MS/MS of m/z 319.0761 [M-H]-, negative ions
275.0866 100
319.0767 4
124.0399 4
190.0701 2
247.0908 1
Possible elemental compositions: C15H16N2O4S (+0.9 ppm), C13H21O5PS (-4.2 ppm), C11H16N2O9 (-6.9 ppm); 79 CHNOPSFCl formulas within 10 ppm
MolecularFormula: C15H16N2O4S
Which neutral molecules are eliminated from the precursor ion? CO2 (carbon dioxide) to 275.0866
Give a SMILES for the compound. Cc1nc2c(s1)C(N(C)C(=O)c1cc(C(=O)O)co1)CCC2
Assigned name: 5-[methyl(2-methyl-4,5,6,7-tetrahydro-1,3-benzothiazol-7-yl)carbamoyl]furan-3-carboxylic acid
MS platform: Bruker timsTOF Pro 2
Energy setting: 20 eV
Collision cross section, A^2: 187.9
